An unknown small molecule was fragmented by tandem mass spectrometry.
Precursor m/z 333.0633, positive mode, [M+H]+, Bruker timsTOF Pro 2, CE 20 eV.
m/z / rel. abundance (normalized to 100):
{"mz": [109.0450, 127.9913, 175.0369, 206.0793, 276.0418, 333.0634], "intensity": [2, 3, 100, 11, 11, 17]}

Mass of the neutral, [M+H]+ basis: 333.0633 - 1.0073 = 332.0560 Da
Searched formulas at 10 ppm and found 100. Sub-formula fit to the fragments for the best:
C14H9FN4O5 +1.0 ppm, 100%
C12H11F3N4O2S +1.6 ppm, 100%
C10H8N10O2S +2.4 ppm, 100%
C12H11F3N4O2S and C14H9FN4O5 explain the fragments about equally well. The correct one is C12H11F3N4O2S (+1.6 ppm, RDBE 8).
Fragment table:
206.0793 C9H11F3NO+, loss of C3HN3OS
175.0369 C8H6F3O+, loss of C4H6N4OS
Here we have 1-methyl-3-(1,3,4-thiadiazol-2-yl)-1-{[2-(trifluoromethoxy)phenyl]methyl}urea, C12H11F3N4O2S, whose SMILES is CN(Cc1ccccc1OC(F)(F)F)C(=O)Nc1nncs1.
